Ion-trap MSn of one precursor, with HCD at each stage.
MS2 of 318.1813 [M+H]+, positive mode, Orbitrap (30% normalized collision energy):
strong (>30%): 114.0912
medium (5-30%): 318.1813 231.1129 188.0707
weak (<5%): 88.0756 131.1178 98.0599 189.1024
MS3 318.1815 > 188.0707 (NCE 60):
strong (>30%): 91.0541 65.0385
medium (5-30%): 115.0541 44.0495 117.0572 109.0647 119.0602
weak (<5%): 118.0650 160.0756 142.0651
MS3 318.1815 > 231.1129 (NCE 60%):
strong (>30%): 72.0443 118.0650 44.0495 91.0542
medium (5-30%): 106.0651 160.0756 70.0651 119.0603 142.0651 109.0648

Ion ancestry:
C17H24N3O3+ -(C6H14N2O)-> C11H10NO2+
C17H24N3O3+ -(C4H9NO)-> C13H15N2O2+
1. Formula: C17H23N3O3
2. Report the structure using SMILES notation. Cc1ccc(N2C(=O)CC(NCCN3CCOCC3)C2=O)cc1
